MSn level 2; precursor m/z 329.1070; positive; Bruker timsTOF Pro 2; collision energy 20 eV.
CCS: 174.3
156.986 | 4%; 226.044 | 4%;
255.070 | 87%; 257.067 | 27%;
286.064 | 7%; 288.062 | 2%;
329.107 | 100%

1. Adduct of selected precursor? [M+H]+
2. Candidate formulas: C15H18ClFN2O3 (+2.2 ppm), C13H23ClFO4P (-2.8 ppm), C13H15ClF2N6 (-5.3 ppm), C15H18ClF5 (-6.1 ppm), C12H16N4O7 (-6.6 ppm); 69 CHNOPSFCl formulas within 10 ppm
3. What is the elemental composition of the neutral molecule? C15H18ClFN2O3
4. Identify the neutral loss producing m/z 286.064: C2H5N
5. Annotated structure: COC(=O)CCN1CCN(C(=O)c2c(F)cccc2Cl)CC1
6. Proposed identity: methyl 3-[4-(2-chloro-6-fluorobenzoyl)piperazin-1-yl]propanoate
